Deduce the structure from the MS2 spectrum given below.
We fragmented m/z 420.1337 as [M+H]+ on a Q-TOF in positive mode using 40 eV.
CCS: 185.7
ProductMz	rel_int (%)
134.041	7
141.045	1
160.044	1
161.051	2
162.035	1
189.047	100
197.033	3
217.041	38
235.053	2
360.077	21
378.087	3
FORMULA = C21H17F4N3O2
SMILES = CC(C)N(C(=O)c1nn(-c2ccc(F)cc2)ccc1=O)c1ccc(C(F)(F)F)cc1
